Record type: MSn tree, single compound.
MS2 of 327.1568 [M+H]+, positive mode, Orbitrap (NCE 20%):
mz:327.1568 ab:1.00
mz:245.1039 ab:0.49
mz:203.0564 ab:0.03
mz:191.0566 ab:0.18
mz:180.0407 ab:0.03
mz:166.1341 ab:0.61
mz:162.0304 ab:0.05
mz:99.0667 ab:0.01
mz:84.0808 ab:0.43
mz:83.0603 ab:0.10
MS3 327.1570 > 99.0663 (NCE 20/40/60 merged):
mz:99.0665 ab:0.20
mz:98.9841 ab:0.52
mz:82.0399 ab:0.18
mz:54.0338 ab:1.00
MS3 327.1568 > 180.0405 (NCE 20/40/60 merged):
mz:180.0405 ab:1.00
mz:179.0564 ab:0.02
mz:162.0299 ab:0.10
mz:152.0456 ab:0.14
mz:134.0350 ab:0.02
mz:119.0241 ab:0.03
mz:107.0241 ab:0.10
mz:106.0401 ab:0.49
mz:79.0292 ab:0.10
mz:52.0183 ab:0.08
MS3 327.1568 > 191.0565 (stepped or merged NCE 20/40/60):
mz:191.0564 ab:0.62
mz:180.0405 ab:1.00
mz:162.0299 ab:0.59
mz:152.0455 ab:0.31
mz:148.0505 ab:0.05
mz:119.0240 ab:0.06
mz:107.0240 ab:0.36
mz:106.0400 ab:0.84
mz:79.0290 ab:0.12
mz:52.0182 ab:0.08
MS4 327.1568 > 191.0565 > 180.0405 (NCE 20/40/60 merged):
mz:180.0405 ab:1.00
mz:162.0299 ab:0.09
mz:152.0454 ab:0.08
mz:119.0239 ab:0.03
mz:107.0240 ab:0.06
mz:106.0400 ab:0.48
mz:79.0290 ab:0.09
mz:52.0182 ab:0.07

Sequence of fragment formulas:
C16H19N6O2+ -(C8H12N2)-> C8H7N4O2+
Q: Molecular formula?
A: C16H18N6O2
Q: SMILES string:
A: Cc1cnn(C2CCN(C(=O)c3ccnc4[nH]c(=O)[nH]c34)CC2)c1
